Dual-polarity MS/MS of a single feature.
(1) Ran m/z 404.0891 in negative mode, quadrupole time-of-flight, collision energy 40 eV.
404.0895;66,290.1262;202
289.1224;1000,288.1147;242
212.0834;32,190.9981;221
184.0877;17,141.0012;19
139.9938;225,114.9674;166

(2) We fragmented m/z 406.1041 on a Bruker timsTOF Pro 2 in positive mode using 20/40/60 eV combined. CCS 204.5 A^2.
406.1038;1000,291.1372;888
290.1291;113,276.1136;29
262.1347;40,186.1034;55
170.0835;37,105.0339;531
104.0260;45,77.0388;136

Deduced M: 405.0964 from 404.0891 as [M-H]-; 405.0968 from 406.1041 as [M+H]+.
formula: C19H17F2N3O3S
fragments: from the [M-H]- precursor, 289.1224 C18H15N3O-; 288.1147 C18H14N3O-; 212.0834 C12H10N3O-; 190.9981 C7H5F2O2S-; 114.9674 CHF2O2S-
smiles: c1(C)cc(C)nn1-c1cccc(NC(=O)c2ccc(S(=O)(=O)C(F)F)cc2)c1
